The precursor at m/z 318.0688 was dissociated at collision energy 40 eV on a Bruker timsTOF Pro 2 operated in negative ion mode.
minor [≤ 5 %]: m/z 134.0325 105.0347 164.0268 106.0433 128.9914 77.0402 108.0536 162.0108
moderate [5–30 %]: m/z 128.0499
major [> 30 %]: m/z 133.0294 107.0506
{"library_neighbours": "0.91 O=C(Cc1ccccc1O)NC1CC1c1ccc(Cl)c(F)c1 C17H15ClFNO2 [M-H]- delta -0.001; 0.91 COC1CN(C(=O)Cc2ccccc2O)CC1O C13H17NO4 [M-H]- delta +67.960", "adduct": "[M-H]-", "candidate_formulas": "C10H12ClF2N7O (+0.3 ppm), C10H11F6N3O2 (+1.7 ppm), C8H19FN3O5PS (-2.0 ppm), C17H15ClFNO2 (-4.6 ppm), C9H17F3N3O2PS (+9.3 ppm); 67 CHNOPSFCl formulas within 10 ppm", "formula": "C17H15ClFNO2", "rdbe": "10", "smiles": "c1(Cl)cccc(F)c1C1CC1NC(=O)Cc1ccccc1O"}
